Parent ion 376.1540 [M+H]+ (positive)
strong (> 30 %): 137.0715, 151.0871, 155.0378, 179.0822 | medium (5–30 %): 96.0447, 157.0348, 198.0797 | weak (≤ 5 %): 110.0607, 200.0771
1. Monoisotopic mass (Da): 375.1462
2. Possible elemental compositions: C18H22ClN5O2 (+1.4 ppm), C20H22FNO5 (-3.9 ppm), C16H26FN3O2S2 (+4.5 ppm); 89 CHNOPSFCl formulas within 10 ppm
3. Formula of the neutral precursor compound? C18H22ClN5O2
4. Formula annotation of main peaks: 198.0797 C9H13ClN3+, 179.0822 C9H11N2O2+, 155.0378 C7H8ClN2+, 151.0871 C8H11N2O+, 137.0715 C7H9N2O+
5. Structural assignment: Cc1nc(C)c(CCC(=O)N2CCN(c3ncccc3Cl)CC2)c(=O)[nH]1
6. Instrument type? Bruker timsTOF Pro 2
7. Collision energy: 40 eV
8. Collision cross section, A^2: 193.2
